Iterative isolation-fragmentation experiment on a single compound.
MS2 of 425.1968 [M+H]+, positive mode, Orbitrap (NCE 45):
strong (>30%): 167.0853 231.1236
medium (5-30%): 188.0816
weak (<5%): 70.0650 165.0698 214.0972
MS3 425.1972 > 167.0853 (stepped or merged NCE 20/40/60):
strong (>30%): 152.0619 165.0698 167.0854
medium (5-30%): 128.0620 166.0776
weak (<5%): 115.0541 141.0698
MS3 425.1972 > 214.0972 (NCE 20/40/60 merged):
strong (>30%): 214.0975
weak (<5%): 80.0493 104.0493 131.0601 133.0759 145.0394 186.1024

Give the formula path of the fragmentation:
C26H25N4O2+ -(C13H14N4O2)-> C13H11+
C26H25N4O2+ -(C14H13NO)-> C12H12N3O+
Q: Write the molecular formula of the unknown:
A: C26H24N4O2
Q: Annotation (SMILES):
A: O=C(C(c1ccccc1)c1ccccc1)N1CCN(c2ccc(-c3ccco3)nn2)CC1
